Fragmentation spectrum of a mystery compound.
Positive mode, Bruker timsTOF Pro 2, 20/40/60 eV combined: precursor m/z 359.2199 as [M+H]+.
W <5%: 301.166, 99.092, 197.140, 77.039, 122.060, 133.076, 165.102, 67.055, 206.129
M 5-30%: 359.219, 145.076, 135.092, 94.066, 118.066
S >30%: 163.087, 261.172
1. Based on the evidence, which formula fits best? C18H26N6O2
2. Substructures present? amide; tertiary amine; piperazine; pyrimidine
3. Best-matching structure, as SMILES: CCc1nc(CN2CCN(C(=O)c3cnc(C)nc3C(C)C)CC2)no1
